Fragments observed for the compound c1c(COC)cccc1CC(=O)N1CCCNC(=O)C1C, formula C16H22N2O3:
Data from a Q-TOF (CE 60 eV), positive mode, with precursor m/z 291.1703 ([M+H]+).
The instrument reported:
77.039 33 C6H5+
78.047 18 C6H6+
79.054 15 C6H7+
84.079 6 C5H10N+
86.058 5
103.054 30 C8H7+
104.063 4 C8H8+
105.070 100 C8H9+
118.064 4 C8H8N+
131.049 39 C9H7O+
145.088 7 C10H11N+
Collision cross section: 159.8
